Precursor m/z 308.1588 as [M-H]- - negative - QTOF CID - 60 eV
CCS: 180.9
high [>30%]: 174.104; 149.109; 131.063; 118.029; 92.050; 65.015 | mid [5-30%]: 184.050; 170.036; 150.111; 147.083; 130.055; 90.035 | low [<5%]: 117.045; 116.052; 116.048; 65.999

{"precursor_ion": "C16H20F2N3O-", "fragments": "184.050 C10H6N3O-; 174.104 C10H12N3-; 149.109 C9H13N2-; 118.029 C7H4NO-; 117.045 C7H5N2-; 92.050 C6H6N-; 90.035 C6H4N-; 65.015 C3HN2-", "formula": "C16H21F2N3O", "smiles": "O=C(c1cc(C2CCCCC2)n[nH]1)N1CC2CC2(C(F)F)C1"}
